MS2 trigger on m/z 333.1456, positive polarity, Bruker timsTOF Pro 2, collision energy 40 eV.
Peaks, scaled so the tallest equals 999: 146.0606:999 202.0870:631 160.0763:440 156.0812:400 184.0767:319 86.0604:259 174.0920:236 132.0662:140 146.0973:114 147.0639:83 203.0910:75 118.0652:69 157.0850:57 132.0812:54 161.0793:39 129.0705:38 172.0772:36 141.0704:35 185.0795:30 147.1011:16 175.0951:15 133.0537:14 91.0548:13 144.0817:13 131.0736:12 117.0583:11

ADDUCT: [M+H]+
NEUTRAL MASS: 332.1372
FRAGMENTS: 202.0870 C12H12NO2+; 184.0767 C12H10NO+; 174.0920 C11H12NO+; 160.0763 C10H10NO+; 156.0812 C11H10N+; 146.0606 C9H8NO+; 132.0662 C5H10NO3+; 86.0604 C4H8NO+
FORMULA: C17H20N2O5
RDBE: 9
GROUPS: carboxylic acid; amide; lactam; benzene ring; morpholine
SMILES: O=C1Cc2cc(CCCC(=O)N3CCOCC3C(=O)O)ccc2N1
NAME: 4-[4-(2-oxo-2,3-dihydro-1H-indol-5-yl)butanoyl]morpholine-3-carboxylic acid
